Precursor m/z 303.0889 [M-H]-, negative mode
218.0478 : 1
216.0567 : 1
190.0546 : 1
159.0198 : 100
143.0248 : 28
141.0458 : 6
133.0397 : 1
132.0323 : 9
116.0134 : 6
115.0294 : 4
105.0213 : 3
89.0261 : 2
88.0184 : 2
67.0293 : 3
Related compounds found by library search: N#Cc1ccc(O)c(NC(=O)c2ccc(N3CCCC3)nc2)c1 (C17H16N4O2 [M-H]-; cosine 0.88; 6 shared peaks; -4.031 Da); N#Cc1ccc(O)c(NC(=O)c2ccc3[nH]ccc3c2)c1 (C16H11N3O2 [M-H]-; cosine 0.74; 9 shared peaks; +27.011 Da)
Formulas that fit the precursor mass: C17H12N4O2 (+0.5 ppm), C9H13F5N4O2 (+1.0 ppm), C8H19Cl2FN6O (-6.5 ppm); 55 CHNOPSFCl formulas within 10 ppm
What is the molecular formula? C17H12N4O2
What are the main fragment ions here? 159.0198 C8H3N2O2-; 143.0248 C8H3N2O-; 132.0323 C7H4N2O-
Identify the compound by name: N-(5-cyano-2-hydroxyphenyl)-3-(1H-pyrazol-1-yl)benzamide
Any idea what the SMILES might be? N#Cc1ccc(O)c(NC(=O)c2cccc(-n3cccn3)c2)c1
MS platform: Bruker timsTOF Pro 2
Which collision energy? 60 eV
Collision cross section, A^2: 173.3
